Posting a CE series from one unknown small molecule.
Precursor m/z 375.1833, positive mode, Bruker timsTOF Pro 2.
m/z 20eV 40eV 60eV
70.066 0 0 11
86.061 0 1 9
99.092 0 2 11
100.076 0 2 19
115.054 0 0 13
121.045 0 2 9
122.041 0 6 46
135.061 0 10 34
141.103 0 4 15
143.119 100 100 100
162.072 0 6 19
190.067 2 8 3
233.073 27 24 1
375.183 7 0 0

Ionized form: [M+H]+
Which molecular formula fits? C19H23FN4O3
Identify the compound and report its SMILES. O=C(NCCc1coc(-c2ccc(F)cc2)n1)N1CCN2CCOCC2C1
